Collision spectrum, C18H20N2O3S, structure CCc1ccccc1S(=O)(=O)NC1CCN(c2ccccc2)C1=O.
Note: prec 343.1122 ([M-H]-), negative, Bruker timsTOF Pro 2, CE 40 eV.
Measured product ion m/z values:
63.9623:34 146.0951:23 150.0148:61 169.0335:160 184.0357:28 210.0588:999 238.0551:35 301.0498:27 343.1122:54
CCS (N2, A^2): 182.1
